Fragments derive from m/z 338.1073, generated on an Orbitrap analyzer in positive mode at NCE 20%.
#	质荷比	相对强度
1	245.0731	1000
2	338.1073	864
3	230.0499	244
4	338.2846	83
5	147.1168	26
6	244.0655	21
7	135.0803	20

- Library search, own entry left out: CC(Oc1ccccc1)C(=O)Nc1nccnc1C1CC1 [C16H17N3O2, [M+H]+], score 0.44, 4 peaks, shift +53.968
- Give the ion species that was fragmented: [M+H]+
- Based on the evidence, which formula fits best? C17H15N5OS
- Best-matching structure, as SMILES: c1(-c2nnc3sc(C(CC)Oc4ccccc4)nn23)cccnc1
